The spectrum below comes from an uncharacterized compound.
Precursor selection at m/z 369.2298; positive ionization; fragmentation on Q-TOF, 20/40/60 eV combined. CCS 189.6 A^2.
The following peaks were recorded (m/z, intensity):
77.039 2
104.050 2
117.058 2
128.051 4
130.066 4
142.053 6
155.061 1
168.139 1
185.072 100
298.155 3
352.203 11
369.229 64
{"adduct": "[M+H]+", "neutral_mass": "368.2212", "precursor_ion": "C21H29N4O2+", "fragments": "352.203 C21H26N3O2+; 185.072 C11H9N2O+; 142.053 C9H6N2+", "neutral_losses": "H3N (ammonia) to 352.203", "formula": "C21H28N4O2", "rdbe": "10", "groups": "amide, primary amine, benzene ring, piperidine, pyrazole", "smiles": "Cc1cn(-c2ccccc2)nc1C(=O)N1CCC(C2CC(N)CCO2)CC1"}
